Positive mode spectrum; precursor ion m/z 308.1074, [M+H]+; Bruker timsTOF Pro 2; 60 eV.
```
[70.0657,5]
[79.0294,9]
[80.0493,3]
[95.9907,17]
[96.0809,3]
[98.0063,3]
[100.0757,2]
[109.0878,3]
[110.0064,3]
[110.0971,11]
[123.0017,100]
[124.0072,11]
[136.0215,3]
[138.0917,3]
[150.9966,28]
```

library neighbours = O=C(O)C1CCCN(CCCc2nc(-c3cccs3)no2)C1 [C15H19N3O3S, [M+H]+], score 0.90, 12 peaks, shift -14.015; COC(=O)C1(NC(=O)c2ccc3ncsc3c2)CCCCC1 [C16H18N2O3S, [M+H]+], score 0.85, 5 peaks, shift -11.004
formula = C14H17N3O3S
precursor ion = C14H18N3O3S+
fragments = 150.9966 C6H3N2OS+; 123.0017 C5H3N2S+; 110.0971 C7H12N+
smiles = O=C(O)C1CCCN1CCCc1nc(-c2cccs2)no1
